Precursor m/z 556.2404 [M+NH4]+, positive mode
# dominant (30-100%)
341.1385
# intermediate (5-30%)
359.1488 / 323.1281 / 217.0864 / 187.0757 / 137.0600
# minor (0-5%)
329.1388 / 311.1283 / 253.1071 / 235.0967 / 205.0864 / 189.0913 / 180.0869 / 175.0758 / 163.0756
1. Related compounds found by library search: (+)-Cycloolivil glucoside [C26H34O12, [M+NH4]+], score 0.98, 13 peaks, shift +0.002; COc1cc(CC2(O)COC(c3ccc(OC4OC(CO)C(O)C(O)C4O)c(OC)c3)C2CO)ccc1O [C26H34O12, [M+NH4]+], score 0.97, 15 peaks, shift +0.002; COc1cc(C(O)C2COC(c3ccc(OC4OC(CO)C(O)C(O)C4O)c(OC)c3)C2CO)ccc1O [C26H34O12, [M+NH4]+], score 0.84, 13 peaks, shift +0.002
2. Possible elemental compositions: C19H36FN8O3PS2 (-1.4 ppm), C28H37ClF2N2S2 (+2.0 ppm), C26H34O12 (+2.9 ppm), C17H37ClF2N8O3S2 (-3.9 ppm); 222 CHNOPSFCl formulas within 5 ppm
3. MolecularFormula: C26H34O12
4. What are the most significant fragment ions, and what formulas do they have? 359.1488 C20H23O6+; 341.1385 C20H21O5+; 323.1281 C20H19O4+
5. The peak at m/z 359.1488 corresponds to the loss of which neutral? C6H15NO6
6. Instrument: Orbitrap ID-X
7. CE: 15% (normalized)
